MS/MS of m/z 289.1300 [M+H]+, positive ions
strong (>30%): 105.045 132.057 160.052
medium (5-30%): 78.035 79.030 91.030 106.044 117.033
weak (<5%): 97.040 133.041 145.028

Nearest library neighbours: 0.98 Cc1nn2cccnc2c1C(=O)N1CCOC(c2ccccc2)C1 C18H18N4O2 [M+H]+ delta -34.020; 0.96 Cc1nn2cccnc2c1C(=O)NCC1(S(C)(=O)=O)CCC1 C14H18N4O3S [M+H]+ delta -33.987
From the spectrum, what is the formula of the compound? C14H16N4O3
Present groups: carboxylic acid, amide, pyrrolidine, pyrazole, pyrimidine
Proposed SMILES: C(=O)(c1c(C)nn2cccnc12)N1CCC(C)(C(=O)O)C1
Instrument: Bruker timsTOF Pro 2
Energy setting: 60 eV
Collision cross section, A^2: 162.3
